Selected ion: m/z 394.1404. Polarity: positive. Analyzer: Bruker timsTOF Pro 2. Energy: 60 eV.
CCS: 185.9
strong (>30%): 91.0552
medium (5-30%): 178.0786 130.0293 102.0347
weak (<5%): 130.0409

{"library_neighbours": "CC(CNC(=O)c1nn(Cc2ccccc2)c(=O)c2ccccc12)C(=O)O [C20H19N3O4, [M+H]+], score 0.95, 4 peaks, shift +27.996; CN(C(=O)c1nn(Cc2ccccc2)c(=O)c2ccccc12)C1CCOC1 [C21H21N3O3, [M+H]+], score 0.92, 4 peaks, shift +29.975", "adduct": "[M+H]+", "formula": "C21H19N3O5", "smiles": "O=C(O)C1CN(C(=O)c2nn(Cc3ccccc3)c(=O)c3ccccc23)CCO1"}
